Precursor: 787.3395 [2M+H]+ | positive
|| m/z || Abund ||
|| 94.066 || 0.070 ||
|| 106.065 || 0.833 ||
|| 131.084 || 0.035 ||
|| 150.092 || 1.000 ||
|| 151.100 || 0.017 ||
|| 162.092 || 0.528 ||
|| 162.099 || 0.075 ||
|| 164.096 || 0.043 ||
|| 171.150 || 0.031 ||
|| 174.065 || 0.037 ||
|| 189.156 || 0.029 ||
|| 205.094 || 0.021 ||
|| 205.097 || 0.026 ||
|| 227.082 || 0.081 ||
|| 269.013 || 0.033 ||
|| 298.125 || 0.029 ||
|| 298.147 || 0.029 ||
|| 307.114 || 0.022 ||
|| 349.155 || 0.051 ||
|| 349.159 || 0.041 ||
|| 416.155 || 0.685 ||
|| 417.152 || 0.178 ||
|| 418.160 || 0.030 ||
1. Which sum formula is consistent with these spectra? C20H22F3N3O2
2. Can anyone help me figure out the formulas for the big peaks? 106.065 C7H8N+
3. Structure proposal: CCNC(=O)c1ccc(CNC(=O)NC(C)c2ccc(C(F)(F)F)cc2)cc1
4. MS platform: Bruker timsTOF Pro 2
5. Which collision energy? 60 eV
6. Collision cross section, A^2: 267.5
